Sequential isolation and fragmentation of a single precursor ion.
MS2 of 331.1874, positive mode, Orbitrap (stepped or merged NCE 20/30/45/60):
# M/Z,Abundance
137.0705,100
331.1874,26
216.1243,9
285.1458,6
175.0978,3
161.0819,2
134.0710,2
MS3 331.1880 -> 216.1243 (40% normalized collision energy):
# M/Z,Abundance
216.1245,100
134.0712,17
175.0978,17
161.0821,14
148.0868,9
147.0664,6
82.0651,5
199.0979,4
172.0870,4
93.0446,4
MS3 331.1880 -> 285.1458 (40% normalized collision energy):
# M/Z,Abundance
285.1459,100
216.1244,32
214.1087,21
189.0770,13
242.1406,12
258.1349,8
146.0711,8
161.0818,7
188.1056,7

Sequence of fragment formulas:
C16H23N6O2+ -(C5H9NO2)-> C11H14N5+
C16H23N6O2+ -(C2H6O)-> C14H17N6O+
Question: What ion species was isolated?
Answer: [M+H]+
Question: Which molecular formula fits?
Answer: C16H22N6O2
Question: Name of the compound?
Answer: N-{1-[1-(1,3,5-trimethyl-1H-pyrazole-4-carbonyl)pyrrolidin-3-yl]-1H-pyrazol-4-yl}acetamide
Question: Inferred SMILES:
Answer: CC(=O)Nc1cnn(C2CCN(C(=O)c3c(C)nn(C)c3C)C2)c1
